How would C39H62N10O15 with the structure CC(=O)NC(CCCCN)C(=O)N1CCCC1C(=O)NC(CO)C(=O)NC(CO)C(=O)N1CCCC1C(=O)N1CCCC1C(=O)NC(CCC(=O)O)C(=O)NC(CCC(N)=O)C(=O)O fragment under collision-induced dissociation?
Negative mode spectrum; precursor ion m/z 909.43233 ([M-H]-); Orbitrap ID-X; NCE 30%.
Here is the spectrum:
256.09326 100
128.03473 91
468.20966 64
323.17117 58
